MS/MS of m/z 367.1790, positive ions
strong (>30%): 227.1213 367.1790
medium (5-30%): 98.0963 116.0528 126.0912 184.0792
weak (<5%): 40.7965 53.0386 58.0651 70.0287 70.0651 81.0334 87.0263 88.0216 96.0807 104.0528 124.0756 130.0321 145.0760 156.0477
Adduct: [M+H]+
Formula: C17H26N4O3S
Smiles: O=C(C1CCCN(Cc2nnc(C3CCOC3)o2)C1)N1CCSCC1
Instrument: Orbitrap ID-X, MSn scans merged into one pseudo-MS2
Collision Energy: NCE 20/30/40/60 merged
